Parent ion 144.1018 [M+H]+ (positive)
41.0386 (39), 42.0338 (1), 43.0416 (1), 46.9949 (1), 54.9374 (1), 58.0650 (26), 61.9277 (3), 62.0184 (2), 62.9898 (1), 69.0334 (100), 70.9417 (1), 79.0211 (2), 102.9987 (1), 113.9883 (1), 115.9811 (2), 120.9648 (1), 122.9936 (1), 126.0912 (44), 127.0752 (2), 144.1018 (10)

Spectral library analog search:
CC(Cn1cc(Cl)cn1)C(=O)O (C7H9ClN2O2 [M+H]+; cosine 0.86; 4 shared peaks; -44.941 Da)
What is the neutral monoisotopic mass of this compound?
143.0946
Write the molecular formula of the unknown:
C7H13NO2
Formula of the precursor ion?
C7H14NO2+
Based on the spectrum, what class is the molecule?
Carboxylic acid derivatives
What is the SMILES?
C=C(C)C(=O)NCC(C)O
Which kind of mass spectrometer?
Orbitrap ID-X, MSn scans merged into one pseudo-MS2
Collision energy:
NCE 15/20/40/60 merged
